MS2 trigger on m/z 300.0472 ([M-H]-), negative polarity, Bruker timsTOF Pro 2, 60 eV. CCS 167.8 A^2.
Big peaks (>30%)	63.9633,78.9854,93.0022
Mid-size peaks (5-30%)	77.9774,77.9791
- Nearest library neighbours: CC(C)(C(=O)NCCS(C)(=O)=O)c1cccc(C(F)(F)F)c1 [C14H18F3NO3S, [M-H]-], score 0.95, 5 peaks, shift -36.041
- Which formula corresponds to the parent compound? C13H16ClNO3S
- Note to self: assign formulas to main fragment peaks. 93.0022 C2H5O2S-; 78.9854 CH3O2S-; 63.9633 O2S-
- Translate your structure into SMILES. CS(=O)(=O)CCNC(=O)C1(c2cccc(Cl)c2)CC1
